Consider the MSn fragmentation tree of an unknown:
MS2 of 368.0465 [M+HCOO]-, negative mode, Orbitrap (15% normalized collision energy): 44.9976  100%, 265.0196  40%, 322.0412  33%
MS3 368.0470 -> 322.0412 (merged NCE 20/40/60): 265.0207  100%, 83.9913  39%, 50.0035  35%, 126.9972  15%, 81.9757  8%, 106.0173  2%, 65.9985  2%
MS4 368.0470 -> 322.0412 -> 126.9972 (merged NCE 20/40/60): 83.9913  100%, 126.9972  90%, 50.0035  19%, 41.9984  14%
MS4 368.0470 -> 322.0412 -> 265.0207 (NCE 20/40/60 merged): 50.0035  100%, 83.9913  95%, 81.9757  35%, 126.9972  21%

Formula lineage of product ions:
C15H15ClN3O4S- -(CH2O2)-> C14H13ClN3O2S- -(C10H10ClNO)-> C4H3N2OS-
C15H15ClN3O4S- -(CH2O2)-> C14H13ClN3O2S- -(C2H3NO)-> C12H10ClN2OS-
- Identify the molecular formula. C14H14ClN3O2S
- Write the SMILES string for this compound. CNC(=O)c1nc(C(=O)NCCc2ccc(Cl)cc2)cs1
- Record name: N4-[2-(4-CHLOROPHENYL)ETHYL]-N2-METHYL-1,3-THIAZOLE-2,4-DICARBOXAMIDE
